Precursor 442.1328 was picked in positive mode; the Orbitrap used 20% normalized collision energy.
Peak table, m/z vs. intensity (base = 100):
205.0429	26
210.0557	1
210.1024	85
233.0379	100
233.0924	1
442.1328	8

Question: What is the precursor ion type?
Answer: [M+H]+
Question: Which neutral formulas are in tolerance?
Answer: C24H19N5O2S (-1.0 ppm), C14H28N5O5PS2 (-3.2 ppm), C15H19F4N5O6 (-3.7 ppm), C22H26Cl2FNO3 (-4.2 ppm); 123 CHNOPSFCl formulas within 5 ppm
Question: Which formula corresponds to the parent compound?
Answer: C24H19N5O2S
Question: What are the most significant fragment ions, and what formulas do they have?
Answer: 233.0379 C11H9N2O2S+, 210.1024 C13H12N3+, 205.0429 C10H9N2OS+
Question: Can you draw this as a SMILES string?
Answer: c1cccn2cc(-c3ccccc3NC(=O)C(C)n3nc(-c4cccs4)ccc3=O)nc12
